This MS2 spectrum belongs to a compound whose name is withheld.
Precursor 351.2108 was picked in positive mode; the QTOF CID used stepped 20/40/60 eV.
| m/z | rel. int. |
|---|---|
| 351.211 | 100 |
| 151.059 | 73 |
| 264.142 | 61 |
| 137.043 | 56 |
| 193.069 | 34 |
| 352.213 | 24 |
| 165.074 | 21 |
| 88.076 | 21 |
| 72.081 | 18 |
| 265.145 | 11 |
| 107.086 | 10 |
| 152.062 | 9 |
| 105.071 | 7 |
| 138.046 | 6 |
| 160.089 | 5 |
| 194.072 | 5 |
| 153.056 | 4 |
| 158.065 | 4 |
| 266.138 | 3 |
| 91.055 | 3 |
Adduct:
[M+H]+
What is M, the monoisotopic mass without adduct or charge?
350.2028
What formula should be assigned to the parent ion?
C19H31N2O2S+
Which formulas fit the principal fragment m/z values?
264.142 C15H22NOS+, 151.059 C9H11S+, 137.043 C8H9S+
Identify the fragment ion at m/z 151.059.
C9H11S+
Determine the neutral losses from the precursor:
C4H9NO (morpholine) to 264.142
Empirical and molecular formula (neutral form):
C19H30N2O2S
Double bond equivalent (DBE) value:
6
What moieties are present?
amide, tertiary amine, thioether, benzene ring, morpholine
Annotated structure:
C(NC(=O)CCSc1ccc(C)c(C)c1)C(C)(C)N1CCOCC1
